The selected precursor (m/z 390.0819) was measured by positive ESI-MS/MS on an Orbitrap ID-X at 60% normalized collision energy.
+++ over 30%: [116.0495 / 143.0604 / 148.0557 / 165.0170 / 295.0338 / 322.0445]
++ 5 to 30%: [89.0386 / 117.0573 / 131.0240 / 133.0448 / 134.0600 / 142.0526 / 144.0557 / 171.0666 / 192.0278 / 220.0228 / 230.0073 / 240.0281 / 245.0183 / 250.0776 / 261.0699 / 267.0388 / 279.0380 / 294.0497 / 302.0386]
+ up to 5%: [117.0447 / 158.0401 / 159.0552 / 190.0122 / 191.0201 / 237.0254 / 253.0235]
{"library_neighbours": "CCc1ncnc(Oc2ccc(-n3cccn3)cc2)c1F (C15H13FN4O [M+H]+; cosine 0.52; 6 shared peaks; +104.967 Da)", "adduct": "[M+H]+", "neutral_mass": "389.0747", "candidate_formulas": "C20H12FN5OS (-0.1 ppm), C14H20ClN5O2S2 (-0.2 ppm), C10H16F5NO9 (+0.3 ppm), C9H21Cl2F3N5O2P (-4.1 ppm); 88 CHNOPSFCl formulas within 5 ppm", "formula": "C20H12FN5OS", "name": "6-(4-fluorophenyl)-2-[2-(1H-pyrazol-1-yl)pyridin-4-yl]-3H,4H-thieno[3,2-d]pyrimidin-4-one", "smiles": "O=c1[nH]c(-c2ccnc(-n3cccn3)c2)nc2cc(-c3ccc(F)cc3)sc12"}
